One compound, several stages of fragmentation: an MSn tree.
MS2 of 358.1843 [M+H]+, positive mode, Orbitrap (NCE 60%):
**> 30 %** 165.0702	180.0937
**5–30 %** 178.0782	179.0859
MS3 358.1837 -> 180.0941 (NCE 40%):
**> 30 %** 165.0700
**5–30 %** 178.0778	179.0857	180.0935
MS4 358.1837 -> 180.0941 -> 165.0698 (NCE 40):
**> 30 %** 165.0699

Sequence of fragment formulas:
C21H28NO2S+ -(C7H16NO2S)-> C14H12+ -(CH3)-> C13H9+
1. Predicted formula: C21H27NO2S
2. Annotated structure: Cc1ccc(C(NC2CCCCC2)c2cccc(S(C)(=O)=O)c2)cc1
3. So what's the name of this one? N-[(3-methanesulfonylphenyl)(4-methylphenyl)methyl]cyclohexanamine
